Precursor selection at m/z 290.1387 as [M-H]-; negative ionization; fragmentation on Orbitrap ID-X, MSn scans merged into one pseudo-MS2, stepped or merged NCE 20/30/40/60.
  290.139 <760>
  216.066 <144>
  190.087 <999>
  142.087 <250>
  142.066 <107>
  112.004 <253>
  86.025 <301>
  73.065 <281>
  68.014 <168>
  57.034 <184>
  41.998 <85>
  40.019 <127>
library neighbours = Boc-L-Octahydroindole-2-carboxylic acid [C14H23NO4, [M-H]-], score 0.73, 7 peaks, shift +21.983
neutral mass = 291.1471
formula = C16H21NO4
fragments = 190.087 C11H12NO2-; 86.025 C3H4NO2-; 73.065 C4H9O-
neutral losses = C5H8O2 (a Boc group, as isobutene + CO2) to 190.087
smiles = c1ccccc1C1CC(C(=O)O)N(C(=O)OC(C)(C)C)C1
